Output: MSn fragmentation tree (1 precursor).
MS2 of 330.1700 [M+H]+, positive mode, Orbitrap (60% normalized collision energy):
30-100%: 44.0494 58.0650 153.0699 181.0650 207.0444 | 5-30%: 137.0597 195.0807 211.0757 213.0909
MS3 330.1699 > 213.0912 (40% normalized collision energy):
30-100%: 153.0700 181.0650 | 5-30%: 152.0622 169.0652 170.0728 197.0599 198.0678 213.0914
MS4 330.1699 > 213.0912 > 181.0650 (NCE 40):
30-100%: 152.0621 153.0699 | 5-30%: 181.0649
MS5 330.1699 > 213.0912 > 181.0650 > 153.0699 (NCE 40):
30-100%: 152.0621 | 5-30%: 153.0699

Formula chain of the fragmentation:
C19H24NO4+ -(C5H11NO2)-> C14H13O2+ -(CH4O)-> C13H9O+ -(CO)-> C12H9+
Formula: C19H23NO4
Name: Sinomenine
Smiles: COC1=CC2C3Cc4ccc(OC)c(O)c4C2(CCN3C)CC1=O
Reported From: Sinomenium acutum, Stephania cephalantha
